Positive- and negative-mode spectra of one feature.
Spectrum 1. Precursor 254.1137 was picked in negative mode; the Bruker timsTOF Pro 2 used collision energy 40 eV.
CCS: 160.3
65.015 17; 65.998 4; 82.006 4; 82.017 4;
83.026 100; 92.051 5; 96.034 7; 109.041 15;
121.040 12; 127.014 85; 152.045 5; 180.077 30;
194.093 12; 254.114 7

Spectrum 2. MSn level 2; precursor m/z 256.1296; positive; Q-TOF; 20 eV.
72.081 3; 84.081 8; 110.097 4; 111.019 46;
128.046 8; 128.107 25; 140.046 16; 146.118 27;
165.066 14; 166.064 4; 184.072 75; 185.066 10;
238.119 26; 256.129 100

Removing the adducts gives 255.1210 from 254.1137 as [M-H]-, 255.1223 from 256.1296 as [M+H]+.
What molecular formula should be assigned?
C11H17N3O4
What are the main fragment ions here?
from the [M-H]- precursor, 194.093 C9H12N3O2-, 180.077 C8H10N3O2-, 92.051 C6H6N-, 83.026 C3H3N2O-, 65.015 C3HN2-
Annotation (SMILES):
CC1(C)CN(C(=O)c2cc(=O)[nH][nH]2)CC(CO)O1
